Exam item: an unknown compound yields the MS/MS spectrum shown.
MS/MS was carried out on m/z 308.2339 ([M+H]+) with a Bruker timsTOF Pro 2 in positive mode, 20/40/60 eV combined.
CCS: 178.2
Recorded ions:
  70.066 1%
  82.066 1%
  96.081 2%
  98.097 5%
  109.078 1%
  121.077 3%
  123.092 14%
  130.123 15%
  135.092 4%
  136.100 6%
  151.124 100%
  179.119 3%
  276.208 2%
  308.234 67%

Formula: C17H29N3O2
Groups: amide, methoxy, piperidine, pyrazole
Smiles: CCc1nn(C)c(CC)c1CC(=O)N1CCCCC1COC
